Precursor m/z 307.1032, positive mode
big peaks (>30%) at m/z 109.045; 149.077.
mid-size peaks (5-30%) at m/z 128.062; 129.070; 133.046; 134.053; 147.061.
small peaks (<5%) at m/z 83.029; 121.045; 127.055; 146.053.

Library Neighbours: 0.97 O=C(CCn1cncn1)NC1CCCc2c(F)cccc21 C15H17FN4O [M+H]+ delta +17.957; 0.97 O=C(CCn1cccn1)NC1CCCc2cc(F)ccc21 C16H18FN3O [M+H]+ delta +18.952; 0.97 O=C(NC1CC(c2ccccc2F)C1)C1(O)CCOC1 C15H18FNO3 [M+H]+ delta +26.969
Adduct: [M+H]+
Neutral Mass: 306.0951
Formula: C14H15FN4OS
Groups: amide, tertiary amine, benzene ring, pyrrolidine, aryl fluoride
Smiles: O=C(CN1CCCC1c1cccc(F)c1)Nc1nncs1
Instrument: Bruker timsTOF Pro 2
Collision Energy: 60 eV
Ccs: 169.0
